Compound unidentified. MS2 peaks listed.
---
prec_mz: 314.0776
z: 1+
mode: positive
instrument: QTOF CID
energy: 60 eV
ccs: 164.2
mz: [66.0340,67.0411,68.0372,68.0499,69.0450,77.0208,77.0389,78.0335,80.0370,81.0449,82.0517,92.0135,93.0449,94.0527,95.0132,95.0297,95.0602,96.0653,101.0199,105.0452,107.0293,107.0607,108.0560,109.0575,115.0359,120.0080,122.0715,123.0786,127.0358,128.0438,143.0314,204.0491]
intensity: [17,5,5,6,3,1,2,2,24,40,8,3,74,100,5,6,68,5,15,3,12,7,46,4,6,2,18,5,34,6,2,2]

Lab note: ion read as [M+H]+, so M = 314.0776 - 1.0073 = 313.0703 Da.
Of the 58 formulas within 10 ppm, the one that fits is C13H13F2N3O2S (+2.1 ppm, RDBE 8).
Here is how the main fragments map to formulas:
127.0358 C7H5F2+, loss of C6H9N3O2S
108.0560 C5H6N3+, loss of C8H8F2O2S
95.0602 C5H7N2+, loss of C8H7F2NO2S
94.0527 C5H6N2+, loss of C8H8F2NO2S
93.0449 C5H5N2+, loss of C8H9F2NO2S
81.0449 C4H5N2+, loss of C9H9F2NO2S
80.0370 C4H4N2+, loss of C9H10F2NO2S
Putative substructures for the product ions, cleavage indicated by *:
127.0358 *c1cc(F)c(C)cc1F
108.0560 *N(*)Cc1cnccn1
95.0602 *Cc1cnccn1
94.0527 *Cc1cnccn1
Spectrum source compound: Cc1cc(F)c(S(=O)(=O)N(C)Cc2cnccn2)cc1F, C13H13F2N3O2S.
